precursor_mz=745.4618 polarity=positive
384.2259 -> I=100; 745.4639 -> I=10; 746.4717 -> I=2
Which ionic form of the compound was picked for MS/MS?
[2M+Na]+
Suggest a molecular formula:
C20H31N3O3
Give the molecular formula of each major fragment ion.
384.2259 C20H31N3NaO3+
Which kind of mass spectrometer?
Bruker timsTOF Pro 2
Energy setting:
20 eV
Collision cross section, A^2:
277.4
